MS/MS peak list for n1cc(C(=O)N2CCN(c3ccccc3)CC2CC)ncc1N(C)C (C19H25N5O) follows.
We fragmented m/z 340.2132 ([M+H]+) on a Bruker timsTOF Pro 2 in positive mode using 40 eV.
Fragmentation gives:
80.038 <13> "C4H4N2+",
95.061 <100>,
122.072 <40> "C6H8N3+",
140.083 <2>,
149.082 <3> "C7H9N4+",
150.067 <84> "C7H8N3O+",
193.109 <4> "C9H13N4O+"
CCS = 185.3
